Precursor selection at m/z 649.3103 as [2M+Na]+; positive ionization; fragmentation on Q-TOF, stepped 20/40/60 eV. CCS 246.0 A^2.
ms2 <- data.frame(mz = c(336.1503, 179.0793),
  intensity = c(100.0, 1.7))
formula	C15H21F2N3O2
smiles	CC(C)NC(=O)CCNC(=O)NCCc1cccc(F)c1F
